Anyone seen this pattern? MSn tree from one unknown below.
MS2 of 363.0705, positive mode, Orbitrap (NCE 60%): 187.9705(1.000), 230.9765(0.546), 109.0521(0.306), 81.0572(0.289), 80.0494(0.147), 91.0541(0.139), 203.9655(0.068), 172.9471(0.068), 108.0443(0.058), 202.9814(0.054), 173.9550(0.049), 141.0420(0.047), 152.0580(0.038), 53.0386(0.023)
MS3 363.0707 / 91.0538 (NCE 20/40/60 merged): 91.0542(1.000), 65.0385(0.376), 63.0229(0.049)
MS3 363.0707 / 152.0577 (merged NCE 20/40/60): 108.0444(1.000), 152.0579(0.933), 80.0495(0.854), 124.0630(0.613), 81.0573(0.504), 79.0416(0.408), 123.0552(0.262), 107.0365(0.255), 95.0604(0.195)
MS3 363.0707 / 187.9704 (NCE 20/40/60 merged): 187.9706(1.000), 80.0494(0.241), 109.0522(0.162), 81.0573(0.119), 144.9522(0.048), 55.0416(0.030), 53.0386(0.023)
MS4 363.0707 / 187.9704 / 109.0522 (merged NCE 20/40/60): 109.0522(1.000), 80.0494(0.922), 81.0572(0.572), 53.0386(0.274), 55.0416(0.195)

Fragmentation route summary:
C17H20BrN2O2+, minus C10H12Br gives C7H8N2O2+
C17H20BrN2O2+, minus C11H13NO gives C6H7BrNO+, minus Br gives C6H7NO+
Precursor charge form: [M+H]+
Which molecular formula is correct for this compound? C17H19BrN2O2
Translate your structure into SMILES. CCC(C)(NC(=O)c1cc(=O)n(C)cc1Br)c1ccccc1
